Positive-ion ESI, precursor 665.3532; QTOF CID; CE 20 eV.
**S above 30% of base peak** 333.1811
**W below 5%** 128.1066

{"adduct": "[2M+H]+", "neutral_mass": "332.1736", "formula": "C18H24N2O4", "fragments": "333.1811 C18H25N2O4+", "groups": "ester; urea; benzene ring; morpholine", "smiles": "C(=O)(NCc1ccc(C(=O)OCC)cc1)N1CCOC2(CCC2)C1"}
